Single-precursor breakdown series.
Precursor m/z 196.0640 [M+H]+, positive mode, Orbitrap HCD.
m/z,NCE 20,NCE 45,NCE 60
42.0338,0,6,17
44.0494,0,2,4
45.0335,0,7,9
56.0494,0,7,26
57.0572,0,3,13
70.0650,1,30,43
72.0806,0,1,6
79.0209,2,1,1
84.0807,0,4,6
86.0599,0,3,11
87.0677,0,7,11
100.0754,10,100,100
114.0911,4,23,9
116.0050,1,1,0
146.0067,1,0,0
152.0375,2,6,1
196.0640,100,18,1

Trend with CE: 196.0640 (C6H14NO4S+) dominant early, 100.0754 (C5H10NO+) dominant late.
Elemental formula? C6H13NO4S
In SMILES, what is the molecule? O=S(=O)(O)CCN1CCOCC1
Annotated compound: MES
